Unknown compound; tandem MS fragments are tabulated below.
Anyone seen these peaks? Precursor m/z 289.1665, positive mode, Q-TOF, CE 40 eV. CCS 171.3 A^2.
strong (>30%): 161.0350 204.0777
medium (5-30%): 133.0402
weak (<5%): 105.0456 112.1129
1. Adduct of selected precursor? [M+H]+
2. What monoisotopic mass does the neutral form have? 288.1586
3. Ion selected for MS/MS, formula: C15H21N4O2+
4. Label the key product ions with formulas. 204.0777 C10H10N3O2+, 161.0350 C8H5N2O2+, 133.0402 C7H5N2O+, 112.1129 C7H14N+
5. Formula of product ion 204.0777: C10H10N3O2+
6. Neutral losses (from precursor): C5H11N (piperidine) to 204.0777
7. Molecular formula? C15H20N4O2
8. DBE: 8
9. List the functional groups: amide, tertiary amine, benzene ring, piperidine
10. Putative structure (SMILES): Nc1nc2cc(C(=O)NCCN3CCCCC3)ccc2o1
11. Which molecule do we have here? 2-amino-N-[2-(piperidin-1-yl)ethyl]-1,3-benzoxazole-5-carboxamide
